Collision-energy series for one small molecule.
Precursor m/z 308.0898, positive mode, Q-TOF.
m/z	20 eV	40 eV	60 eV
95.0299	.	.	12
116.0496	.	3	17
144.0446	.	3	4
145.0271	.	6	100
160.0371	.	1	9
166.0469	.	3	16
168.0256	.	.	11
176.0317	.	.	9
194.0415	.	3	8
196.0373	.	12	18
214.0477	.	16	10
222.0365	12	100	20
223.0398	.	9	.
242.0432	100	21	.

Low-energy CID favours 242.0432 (C11H7F3NO2+), whereas high-energy CID favours 145.0271 (C7H4F3+).
Adduct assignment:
[M+H]+
Peak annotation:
242.0432 C11H7F3NO2+; 222.0365 C11H6F2NO2+; 214.0477 C10H7F3NO+; 196.0373 C10H5F3N+; 168.0256 C8H4F2NO+; 145.0271 C7H4F3+; 116.0496 C8H6N+
What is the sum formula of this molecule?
C16H12F3NO2
Which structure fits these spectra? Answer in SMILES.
O=C1C2C3C=CC(C3)C2C(=O)N1c1cccc(C(F)(F)F)c1
Which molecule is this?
4-[3-(trifluoromethyl)phenyl]-4-azatricyclo[5.2.1.0,2,6]dec-8-ene-3,5-dione
